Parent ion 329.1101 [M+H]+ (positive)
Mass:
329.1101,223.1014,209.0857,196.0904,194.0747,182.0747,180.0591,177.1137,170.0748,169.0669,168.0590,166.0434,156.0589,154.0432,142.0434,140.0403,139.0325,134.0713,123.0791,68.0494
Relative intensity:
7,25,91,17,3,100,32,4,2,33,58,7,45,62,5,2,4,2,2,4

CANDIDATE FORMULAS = C13H20N4O2S2 (+0.2 ppm), C21H16N2S (-1.8 ppm), C7H17ClF4N6O2 (-2.9 ppm), C10H21FN4O3S2 (-3.3 ppm); 39 CHNOPSFCl formulas within 5 ppm
FORMULA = C13H20N4O2S2
GROUPS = sulfonamide; thioether; piperazine; pyrimidine
SMILES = CSc1nc(C)cc(N2CCN(S(=O)(=O)C3CC3)CC2)n1
NAME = 4-[4-(cyclopropanesulfonyl)piperazin-1-yl]-6-methyl-2-(methylsulfanyl)pyrimidine
INSTRUMENT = Orbitrap ID-X
COLLISION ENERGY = NCE 60%
